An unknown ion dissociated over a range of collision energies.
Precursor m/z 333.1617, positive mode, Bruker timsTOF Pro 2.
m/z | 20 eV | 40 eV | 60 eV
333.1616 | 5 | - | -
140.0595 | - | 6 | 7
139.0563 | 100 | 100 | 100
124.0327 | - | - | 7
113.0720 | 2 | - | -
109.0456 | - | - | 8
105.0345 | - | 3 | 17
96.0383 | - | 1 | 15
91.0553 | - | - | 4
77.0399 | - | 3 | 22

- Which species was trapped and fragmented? [M+H]+
- Top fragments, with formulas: 139.0563 C8H8FO+, 96.0383 C6H5F+
- Chemical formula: C18H21FN2O3
- Identify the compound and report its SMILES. c1cc(C)c(C(=O)N2CCN(Cc3ccc(OC)c(F)c3)CC2)o1
- Which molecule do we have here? 1-[(3-fluoro-4-methoxyphenyl)methyl]-4-(3-methylfuran-2-carbonyl)piperazine
